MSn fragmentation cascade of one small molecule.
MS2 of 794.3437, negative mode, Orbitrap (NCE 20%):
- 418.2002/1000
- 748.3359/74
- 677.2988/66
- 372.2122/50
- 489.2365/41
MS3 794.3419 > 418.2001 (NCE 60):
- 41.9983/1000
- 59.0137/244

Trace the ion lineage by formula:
C40H52N5O10S- -(C22H20N2O4)-> C18H32N3O6S-
Q: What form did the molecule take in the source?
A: [M+HCOO]-
Q: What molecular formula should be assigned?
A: C39H51N5O8S
Q: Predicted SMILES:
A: O=C(CCCCC1SCC2NC(=O)NC21)NCCOCCOCCOCCOCCC(=O)NCCC(=O)N1Cc2ccccc2C#Cc2ccccc21
Q: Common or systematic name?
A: DBCO-PEG4-Biotin
